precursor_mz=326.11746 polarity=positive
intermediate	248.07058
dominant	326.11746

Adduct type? [M+H]+
What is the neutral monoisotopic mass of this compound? 325.1103
Formulas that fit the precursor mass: C22H15NO2 (-0.3 ppm), C12H21F2N3OS2 (+2.4 ppm), C9H14F3N7O3 (-2.6 ppm); 29 CHNOPSFCl formulas within 5 ppm
Anyone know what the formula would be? C22H15NO2
Major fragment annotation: 248.07058 C16H10NO2+
Canonical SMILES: O=C(c1ccccc1)c1c(-c2ccccc2)[nH]c2ccccc2c1=O
Instrument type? Orbitrap ID-X
CE: 20% (normalized)
